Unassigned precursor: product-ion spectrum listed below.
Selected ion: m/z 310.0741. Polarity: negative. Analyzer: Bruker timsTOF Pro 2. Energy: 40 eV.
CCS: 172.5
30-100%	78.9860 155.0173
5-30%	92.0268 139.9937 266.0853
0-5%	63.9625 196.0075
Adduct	[M-H]-
Neutral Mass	311.0827
Neutral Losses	CO2 (carbon dioxide) to 266.0853
Formula	C14H17NO5S
Groups	carboxylic acid, amide, sulfone, benzene ring, piperidine
Smiles	CS(=O)(=O)c1cccc(C(=O)N2CCCC(C(=O)O)C2)c1
